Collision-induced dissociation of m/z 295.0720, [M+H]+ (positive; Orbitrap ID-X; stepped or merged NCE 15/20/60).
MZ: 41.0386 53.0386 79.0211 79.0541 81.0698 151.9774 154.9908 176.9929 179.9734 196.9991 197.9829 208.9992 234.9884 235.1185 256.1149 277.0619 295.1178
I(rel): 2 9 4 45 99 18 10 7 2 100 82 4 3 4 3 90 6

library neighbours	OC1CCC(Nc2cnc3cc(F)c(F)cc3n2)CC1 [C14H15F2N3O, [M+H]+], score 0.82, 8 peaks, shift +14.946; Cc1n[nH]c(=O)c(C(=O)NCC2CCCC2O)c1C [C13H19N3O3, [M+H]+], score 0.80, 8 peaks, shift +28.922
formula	C11H13F3N2O2S
fragments	277.0619 C11H12F3N2OS+; 208.9992 C6H4F3N2OS+; 196.9991 C5H4F3N2OS+; 176.9929 C5H3F2N2OS+; 151.9774 C4HF3NS+; 81.0698 C6H9+; 79.0541 C6H7+; 53.0386 C4H5+
rdbe	5
smiles	O=C(NCC1(O)CCCC1)c1ncsc1C(F)(F)F
